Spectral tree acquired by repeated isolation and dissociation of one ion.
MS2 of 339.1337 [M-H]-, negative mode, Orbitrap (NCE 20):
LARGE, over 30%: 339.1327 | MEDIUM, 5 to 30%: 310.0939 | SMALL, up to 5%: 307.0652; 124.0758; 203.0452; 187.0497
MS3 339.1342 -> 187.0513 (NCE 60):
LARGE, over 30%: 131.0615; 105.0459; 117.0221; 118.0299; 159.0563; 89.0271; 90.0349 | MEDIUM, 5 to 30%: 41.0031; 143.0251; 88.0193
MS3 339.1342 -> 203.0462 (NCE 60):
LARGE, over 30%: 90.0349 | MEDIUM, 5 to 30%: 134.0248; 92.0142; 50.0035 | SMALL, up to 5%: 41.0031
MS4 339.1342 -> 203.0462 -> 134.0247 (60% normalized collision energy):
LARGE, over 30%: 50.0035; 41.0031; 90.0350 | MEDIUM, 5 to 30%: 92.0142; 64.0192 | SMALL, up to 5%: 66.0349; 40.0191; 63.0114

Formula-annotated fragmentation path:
C19H19N2O4- -(C9H12O2)-> C10H7N2O2-
C19H19N2O4- -(C9H12O)-> C10H7N2O3-
What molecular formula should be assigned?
C19H20N2O4
SMILES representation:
CCOc1ccc(-c2n[nH]c(C)c2Oc2cccc(OC)c2)c(O)c1
